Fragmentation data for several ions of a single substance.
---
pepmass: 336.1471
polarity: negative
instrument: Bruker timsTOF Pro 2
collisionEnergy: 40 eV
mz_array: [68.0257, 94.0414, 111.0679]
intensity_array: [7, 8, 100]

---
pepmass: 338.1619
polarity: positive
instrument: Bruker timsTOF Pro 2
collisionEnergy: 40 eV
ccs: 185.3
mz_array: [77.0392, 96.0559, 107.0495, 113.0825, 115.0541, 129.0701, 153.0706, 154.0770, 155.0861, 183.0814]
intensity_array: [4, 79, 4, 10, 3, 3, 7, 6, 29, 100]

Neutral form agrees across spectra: 337.1544 from 336.1471 as [M-H]-; 337.1546 from 338.1619 as [M+H]+.
1. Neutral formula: C18H19N5O2
2. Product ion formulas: from the [M-H]- precursor, 111.0679 C4H7N4-; 94.0414 C4H4N3-; 68.0257 C2H2N3-
3. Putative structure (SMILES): CC(NC(=O)NCc1ccc(Oc2ccccc2)cc1)c1nc[nH]n1
